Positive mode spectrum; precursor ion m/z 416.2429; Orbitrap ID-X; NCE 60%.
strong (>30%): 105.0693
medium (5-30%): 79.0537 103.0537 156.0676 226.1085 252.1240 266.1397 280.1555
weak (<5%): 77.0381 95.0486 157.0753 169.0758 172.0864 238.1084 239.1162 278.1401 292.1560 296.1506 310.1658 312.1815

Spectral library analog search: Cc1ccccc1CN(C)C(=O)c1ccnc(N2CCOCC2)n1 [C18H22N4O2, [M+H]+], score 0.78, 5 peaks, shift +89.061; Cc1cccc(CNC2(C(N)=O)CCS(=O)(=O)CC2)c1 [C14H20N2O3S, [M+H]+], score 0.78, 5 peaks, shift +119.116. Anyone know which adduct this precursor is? [M+H]+. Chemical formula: C25H29N5O. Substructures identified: methoxy, benzene ring, indole, pyrrolidine. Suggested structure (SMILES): COCC1CCN(c2nnc(-c3cn(C)c4ccccc34)n2CCc2ccccc2)C1.
